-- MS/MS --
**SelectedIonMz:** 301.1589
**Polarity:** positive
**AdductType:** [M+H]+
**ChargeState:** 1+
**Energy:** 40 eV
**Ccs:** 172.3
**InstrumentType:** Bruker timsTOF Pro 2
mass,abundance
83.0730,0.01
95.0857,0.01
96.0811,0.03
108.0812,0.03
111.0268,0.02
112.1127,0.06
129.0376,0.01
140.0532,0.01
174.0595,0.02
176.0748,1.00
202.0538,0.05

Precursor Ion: C14H25N2O3S+
Fragments: 202.0538 C8H12NO3S+, 176.0748 C7H14NO2S+, 112.1127 C7H14N+
Formula: C14H24N2O3S
Groups: urea; pyrrolidine
Smiles: C12(C)CN(C(=O)NC3CC(C)(C)C3)CC1CS(=O)(=O)C2
